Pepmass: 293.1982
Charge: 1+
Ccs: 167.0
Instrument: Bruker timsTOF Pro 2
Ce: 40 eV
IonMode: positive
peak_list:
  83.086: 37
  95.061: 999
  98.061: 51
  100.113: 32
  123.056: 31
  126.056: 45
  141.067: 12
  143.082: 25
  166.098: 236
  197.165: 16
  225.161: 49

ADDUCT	[M+H]+
FORMULA	C15H24N4O2
PRECURSOR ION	C15H25N4O2+
GROUPS	amide, pyrrolidine, pyrazole
SMILES	CC(C(=O)N(C)CC(=O)N1CCCC1(C)C)n1cccn1
NAME	N-[2-(2,2-dimethylpyrrolidin-1-yl)-2-oxoethyl]-N-methyl-2-(1H-pyrazol-1-yl)propanamide
